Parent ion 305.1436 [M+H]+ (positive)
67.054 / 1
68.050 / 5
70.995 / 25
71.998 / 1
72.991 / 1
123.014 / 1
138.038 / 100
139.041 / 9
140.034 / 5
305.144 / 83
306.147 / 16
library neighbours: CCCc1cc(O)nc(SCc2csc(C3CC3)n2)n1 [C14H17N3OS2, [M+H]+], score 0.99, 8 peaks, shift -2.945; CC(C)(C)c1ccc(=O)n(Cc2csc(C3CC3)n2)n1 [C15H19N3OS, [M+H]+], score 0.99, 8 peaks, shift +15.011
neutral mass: 304.1358
formula: C15H20N4OS
fragments: 138.038 C7H8NS+
smiles: c1sc(C2CC2)nc1CNc1nnc(CC2CCCC2)o1
instrument: Bruker timsTOF Pro 2
collision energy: stepped 20/40/60 eV
ccs: 176.0
